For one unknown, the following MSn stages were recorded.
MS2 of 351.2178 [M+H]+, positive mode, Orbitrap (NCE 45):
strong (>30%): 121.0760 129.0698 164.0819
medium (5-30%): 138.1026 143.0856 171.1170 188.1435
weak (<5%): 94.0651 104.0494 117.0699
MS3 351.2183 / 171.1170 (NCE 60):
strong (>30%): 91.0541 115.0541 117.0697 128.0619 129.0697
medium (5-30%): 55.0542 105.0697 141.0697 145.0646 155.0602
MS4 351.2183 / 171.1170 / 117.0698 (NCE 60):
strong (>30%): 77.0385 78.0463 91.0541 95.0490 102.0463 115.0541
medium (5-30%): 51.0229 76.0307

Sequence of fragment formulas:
C21H27N4O+, minus C8H12N4O gives C13H15+, minus C4H6 gives C9H9+
Formula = C21H26N4O
Smiles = C(=O)(NC1CCc2nc[nH]c2C1)NC1C2CCC1Cc1ccccc1C2
